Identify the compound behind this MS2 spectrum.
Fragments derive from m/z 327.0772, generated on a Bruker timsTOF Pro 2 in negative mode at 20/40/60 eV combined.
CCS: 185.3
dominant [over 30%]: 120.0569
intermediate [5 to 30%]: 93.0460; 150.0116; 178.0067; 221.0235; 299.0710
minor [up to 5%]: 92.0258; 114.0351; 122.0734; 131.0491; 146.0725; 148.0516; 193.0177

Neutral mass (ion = [M-H]-): 327.0772 + 1.0073 = 328.0845 Da.
Formula: C15H13ClN6O, +1.6 ppm, RDBE 12 (one of 85 candidates at 10 ppm).
With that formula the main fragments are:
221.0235 C9H6ClN4O-, loss of C6H6N2
146.0725 C8H8N3-, loss of C7H4ClN3O
120.0569 C6H6N3-, loss of C9H6ClN3O
93.0460 C5H5N2-, loss of C10H7ClN4O
Verdict: O=C(c1cn(-c2ccc(Cl)cc2)nn1)N1CCc2nc[nH]c2C1 (formula C15H13ClN6O).
